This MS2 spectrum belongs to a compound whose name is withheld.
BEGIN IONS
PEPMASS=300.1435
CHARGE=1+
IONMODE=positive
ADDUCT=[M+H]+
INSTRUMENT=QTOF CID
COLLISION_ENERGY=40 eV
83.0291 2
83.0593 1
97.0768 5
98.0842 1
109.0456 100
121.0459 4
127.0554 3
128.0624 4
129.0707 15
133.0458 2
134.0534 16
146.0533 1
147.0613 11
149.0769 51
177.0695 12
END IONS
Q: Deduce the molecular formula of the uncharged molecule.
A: C15H22FNO2S
Q: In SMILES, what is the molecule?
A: CCS(=O)(=O)CC(C)NC1CC(c2ccc(F)cc2)C1
Q: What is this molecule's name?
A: N-[1-(ethanesulfonyl)propan-2-yl]-3-(4-fluorophenyl)cyclobutan-1-amine
